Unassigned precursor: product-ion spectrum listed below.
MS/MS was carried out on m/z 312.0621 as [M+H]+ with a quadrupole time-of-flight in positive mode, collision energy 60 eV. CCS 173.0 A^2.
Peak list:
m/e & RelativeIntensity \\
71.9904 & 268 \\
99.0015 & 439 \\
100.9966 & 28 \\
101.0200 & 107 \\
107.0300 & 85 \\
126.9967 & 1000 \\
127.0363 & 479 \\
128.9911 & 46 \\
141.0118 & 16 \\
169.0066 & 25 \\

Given [M+H]+, one obtains M = 312.0621 - 1.0073 = 311.0548 Da.
64 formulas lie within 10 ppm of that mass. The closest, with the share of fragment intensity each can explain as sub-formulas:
C10H12F3N3O3S -1.0 ppm, 100%
C13H11F2N3O2S +2.6 ppm, 100%
C11H16F2NO3PS -2.7 ppm, 100%
C12H16ClF2NO2S -3.2 ppm, 100%
C8H12ClF2N7S +5.4 ppm, 100%
Fragment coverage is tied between C13H11F2N3O2S and C10H12F3N3O3S; the assignment is C13H11F2N3O2S (+2.6 ppm, RDBE 9).
Going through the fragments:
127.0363 C7H5F2+, loss of C6H7N3O2S
99.0015 C3H3N2S+, loss of C10H9F2NO2
Bond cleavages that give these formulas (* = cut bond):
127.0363 *Cc1cc(F)cc(F)c1
99.0015 *Nc1nc(*)cs1
Compound: CC(=O)Nc1nc(C(=O)NCc2cc(F)cc(F)c2)cs1; Formula: C13H11F2N3O2S
